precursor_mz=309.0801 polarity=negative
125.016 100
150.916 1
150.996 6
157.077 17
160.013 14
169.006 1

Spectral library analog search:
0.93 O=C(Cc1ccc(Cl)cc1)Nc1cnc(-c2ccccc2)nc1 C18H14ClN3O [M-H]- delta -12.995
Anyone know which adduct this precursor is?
[M-H]-
Possible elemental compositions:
C18H15ClN2O (+0.3 ppm), C10H17Cl2FN6 (-0.7 ppm), C13H12F2N4O3 (-1.2 ppm), C9H19N4O4PS (+2.9 ppm), C12H16F2O7 (+3.1 ppm); 30 CHNOPSFCl formulas within 5 ppm
Q: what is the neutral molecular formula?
C18H15ClN2O
What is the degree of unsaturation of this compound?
12
Functional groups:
amide, benzene ring, pyridine, aryl chloride
Structure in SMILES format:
Cc1ccc2c(NC(=O)Cc3ccc(Cl)cc3)cccc2n1
Instrument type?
Orbitrap ID-X
Energy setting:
60% (normalized)
